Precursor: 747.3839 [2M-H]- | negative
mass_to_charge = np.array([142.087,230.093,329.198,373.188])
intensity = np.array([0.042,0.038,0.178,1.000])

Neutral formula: C19H26N4O4
Any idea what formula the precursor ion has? C38H51N8O8-
Fragment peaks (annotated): 373.188 C19H25N4O4-; 329.198 C18H25N4O2-; 142.087 C7H12NO2-
Putative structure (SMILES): Cc1nc2c(c(C)c1CCC(=O)N1CCCC(C(=O)O)C1C)c(=O)[nH]n2C
Instrument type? Bruker timsTOF Pro 2
Which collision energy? 20/40/60 eV combined
CCS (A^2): 263.1
